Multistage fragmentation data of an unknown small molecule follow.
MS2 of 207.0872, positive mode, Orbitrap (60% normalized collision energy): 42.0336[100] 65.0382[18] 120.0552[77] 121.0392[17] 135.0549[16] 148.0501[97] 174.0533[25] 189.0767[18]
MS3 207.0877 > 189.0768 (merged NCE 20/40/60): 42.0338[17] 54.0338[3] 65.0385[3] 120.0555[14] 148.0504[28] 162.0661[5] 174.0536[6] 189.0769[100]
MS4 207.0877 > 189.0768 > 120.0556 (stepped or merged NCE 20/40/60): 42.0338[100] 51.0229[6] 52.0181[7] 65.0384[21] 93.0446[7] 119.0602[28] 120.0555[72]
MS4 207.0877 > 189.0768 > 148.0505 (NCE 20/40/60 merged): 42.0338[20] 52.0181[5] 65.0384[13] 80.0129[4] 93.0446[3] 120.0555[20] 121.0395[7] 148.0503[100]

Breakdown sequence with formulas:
C9H11N4O2+ -(H2O)-> C9H9N4O+ -(C2H3N)-> C7H6N3O+
{"adduct": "[M+H]+", "formula": "C9H10N4O2", "smiles": "Cn1cc(-c2nn(C)cc2C(=O)O)cn1"}
